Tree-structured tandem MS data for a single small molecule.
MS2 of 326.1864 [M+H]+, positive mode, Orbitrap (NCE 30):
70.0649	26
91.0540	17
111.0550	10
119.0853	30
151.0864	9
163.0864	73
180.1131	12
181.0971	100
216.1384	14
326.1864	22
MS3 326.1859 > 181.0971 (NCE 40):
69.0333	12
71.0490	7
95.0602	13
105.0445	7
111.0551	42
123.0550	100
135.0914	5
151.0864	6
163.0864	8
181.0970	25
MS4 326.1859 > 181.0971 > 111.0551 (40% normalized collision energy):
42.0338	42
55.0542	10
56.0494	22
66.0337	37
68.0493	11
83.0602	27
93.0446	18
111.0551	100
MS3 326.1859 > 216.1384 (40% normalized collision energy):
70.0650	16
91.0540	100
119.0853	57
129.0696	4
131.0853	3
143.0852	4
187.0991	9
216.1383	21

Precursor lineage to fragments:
C19H24N3O2+ -(C5H6N2O)-> C14H18NO+
Q: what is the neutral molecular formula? C19H23N3O2. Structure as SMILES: CCC(C(=O)N1CC(Cn2nc(C)ccc2=O)C1)c1ccccc1.
